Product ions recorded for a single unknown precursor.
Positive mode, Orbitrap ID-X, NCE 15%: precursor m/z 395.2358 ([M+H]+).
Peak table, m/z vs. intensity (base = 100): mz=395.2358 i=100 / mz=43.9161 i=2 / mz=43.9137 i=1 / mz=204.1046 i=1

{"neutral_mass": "394.2290", "precursor_ion": "C21H35N2O3S+", "formula": "C21H34N2O3S", "rdbe": "6", "groups": "sulfone; urea; piperidine", "smiles": "C1C2CC3CC1CC(CNC(=O)N1CCC4(CC1)CCS(=O)(=O)CC4)(C3)C2"}
